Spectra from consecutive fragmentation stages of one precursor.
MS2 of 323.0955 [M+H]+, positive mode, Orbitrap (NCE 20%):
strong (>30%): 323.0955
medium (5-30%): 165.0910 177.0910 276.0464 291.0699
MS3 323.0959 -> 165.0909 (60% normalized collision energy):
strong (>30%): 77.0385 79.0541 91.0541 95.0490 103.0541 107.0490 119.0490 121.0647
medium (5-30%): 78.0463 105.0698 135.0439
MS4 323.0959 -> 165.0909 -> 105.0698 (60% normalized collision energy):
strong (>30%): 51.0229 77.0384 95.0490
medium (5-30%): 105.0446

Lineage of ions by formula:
C16H17ClFN2O2+ -(C6H4ClFN2)-> C10H13O2+ -(C2H4O2)-> C8H9+
Formula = C16H16ClFN2O2
Smiles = COc1cc2c(cc1OC)CN(c1ncc(Cl)cc1F)CC2
Name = 2-(5-chloro-3-fluoropyridin-2-yl)-6,7-dimethoxy-1,2,3,4-tetrahydroisoquinoline
